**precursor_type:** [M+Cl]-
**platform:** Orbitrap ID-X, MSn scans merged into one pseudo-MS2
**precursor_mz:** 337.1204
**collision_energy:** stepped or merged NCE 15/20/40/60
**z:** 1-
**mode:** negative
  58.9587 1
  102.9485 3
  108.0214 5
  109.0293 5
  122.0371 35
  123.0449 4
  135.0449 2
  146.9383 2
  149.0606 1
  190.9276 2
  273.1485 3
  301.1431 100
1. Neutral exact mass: 302.1518
2. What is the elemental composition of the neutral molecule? C18H22O4
3. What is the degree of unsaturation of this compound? 8
4. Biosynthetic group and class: Shikimates and Phenylpropanoids > Lignans > Dibenzylbutane lignans
5. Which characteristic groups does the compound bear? phenol, benzene ring
6. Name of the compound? Masoprocol
7. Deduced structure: CC(Cc1ccc(O)c(O)c1)C(C)Cc1ccc(O)c(O)c1
